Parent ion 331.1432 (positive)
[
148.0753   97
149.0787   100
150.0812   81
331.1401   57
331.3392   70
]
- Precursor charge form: [M+Na]+
- Proposed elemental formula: C12H20N8S
- What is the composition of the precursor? C12H20N8NaS+
- For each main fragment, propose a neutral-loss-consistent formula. 148.0753 C7H8N4+
- Which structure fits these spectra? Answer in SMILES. CCC(C)Nc1nc(N(C)C)nc(-n2cnc(SC)n2)n1
- Annotated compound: N4-(BUTAN-2-YL)-N2,N2-DIMETHYL-6-[3-(METHYLSULFANYL)-1H-1,2,4-TRIAZOL-1-YL]-1,3,5-TRIAZINE-2,4-DIAMINE
- Instrument: Orbitrap ID-X
- CE: NCE 30%
